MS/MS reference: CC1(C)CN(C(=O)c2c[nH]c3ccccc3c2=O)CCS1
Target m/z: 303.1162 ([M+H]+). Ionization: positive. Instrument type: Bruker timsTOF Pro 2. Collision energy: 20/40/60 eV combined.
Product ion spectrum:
{[72.0813,43] [C4H10N+] | [89.0391,105] | [116.0499,308] [C8H6N+] | [128.0499,63] [C9H6N+] | [132.0846,469] [C6H14NS+] | [144.0448,146] [C9H6NO+] | [172.0400,1000] [C10H6NO2+] | [303.1168,242] [C16H19N2O2S+]}
Ion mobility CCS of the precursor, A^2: 170.1
